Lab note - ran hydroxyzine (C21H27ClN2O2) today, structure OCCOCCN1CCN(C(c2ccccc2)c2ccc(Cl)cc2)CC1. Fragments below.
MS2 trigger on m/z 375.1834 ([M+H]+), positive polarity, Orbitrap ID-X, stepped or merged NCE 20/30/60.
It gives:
165.0700 [0.20] = C13H9+
166.0777 [0.60] = C13H10+
173.1287 [0.03] = C8H17N2O2+
183.0806 [0.04]
201.0467 [1.00] = C13H10Cl+
